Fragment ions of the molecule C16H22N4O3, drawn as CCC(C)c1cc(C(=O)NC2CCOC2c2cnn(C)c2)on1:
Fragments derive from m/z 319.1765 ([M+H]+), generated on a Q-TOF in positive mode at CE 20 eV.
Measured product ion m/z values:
s (> 30 %): m/z 237.124 [C12H17N2O3+] 301.166 [C16H21N4O2+] 319.177 [C16H23N4O3+]
m (5–30 %): m/z 83.061 [C4H7N2+] 133.077 [C8H9N2+] 151.087 [C8H11N2O+] 181.061 [C8H9N2O3+] 245.104 [C12H13N4O2+] 289.166 [C15H21N4O2+]
w (≤ 5 %): m/z 123.055 [C6H7N2O+] 150.103 [C8H12N3+] 163.050 [C8H7N2O2+]
Ion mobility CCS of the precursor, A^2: 189.0
